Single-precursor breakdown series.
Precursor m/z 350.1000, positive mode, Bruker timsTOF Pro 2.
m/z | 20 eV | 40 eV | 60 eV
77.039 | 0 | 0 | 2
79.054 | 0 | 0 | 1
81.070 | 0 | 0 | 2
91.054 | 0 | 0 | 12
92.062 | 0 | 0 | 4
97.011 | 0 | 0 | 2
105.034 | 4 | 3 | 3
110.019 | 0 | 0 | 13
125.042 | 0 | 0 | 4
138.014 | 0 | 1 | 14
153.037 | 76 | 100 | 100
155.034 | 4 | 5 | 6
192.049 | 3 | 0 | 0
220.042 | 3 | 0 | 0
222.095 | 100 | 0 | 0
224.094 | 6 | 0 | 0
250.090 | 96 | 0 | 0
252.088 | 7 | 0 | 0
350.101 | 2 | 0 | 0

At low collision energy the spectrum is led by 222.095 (C12H16NOS+); at high energy, 153.037 (C8H9OS+) takes over.
{"adduct": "[M+H]+", "fragments": "250.090 C13H16NO2S+, 222.095 C12H16NOS+, 153.037 C8H9OS+, 138.014 C5H4N3S+, 110.019 C6H6S+", "formula": "C16H19N3O2S2", "smiles": "CCc1sc(C(=O)N2CCCC2C(=O)Nc2nccs2)cc1C"}
